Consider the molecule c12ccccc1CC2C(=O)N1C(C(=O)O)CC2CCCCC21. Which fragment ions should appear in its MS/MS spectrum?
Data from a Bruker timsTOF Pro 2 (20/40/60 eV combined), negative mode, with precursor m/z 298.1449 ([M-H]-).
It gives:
  m/z (Th)      Abund Annotation
================================
  131.0502         26     C9H7O-
  166.0875          2  C9H12NO2-
  168.1033        100  C9H14NO2-
  254.1558         14  C17H20NO-
  280.1347          2 C18H18NO2-
  298.1457         47 C18H20NO3-
